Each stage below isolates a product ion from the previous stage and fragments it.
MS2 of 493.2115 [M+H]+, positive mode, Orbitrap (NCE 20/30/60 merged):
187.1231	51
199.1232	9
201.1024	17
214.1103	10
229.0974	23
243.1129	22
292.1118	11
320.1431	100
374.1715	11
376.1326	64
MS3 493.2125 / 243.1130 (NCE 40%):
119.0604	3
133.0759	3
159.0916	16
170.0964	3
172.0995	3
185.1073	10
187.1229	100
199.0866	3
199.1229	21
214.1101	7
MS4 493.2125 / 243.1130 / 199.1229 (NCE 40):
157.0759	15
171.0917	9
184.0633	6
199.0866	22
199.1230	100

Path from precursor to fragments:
C23H33N4O6S+, minus C9H18N2O4S gives C14H15N2O2+, minus CO2 gives C13H15N2+
1. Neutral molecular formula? C23H32N4O6S
2. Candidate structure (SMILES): O=C(CN1C(=O)C2CCCCN2c2ccc(S(=O)(=O)N3CCCC3)cc21)NCC1COCCO1
